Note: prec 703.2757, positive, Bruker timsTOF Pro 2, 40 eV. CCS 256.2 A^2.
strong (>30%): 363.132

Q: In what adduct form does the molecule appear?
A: [2M+Na]+
Q: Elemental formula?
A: C19H20N2O4
Q: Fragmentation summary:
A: 363.132 C19H20N2NaO4+
Q: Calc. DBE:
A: 11
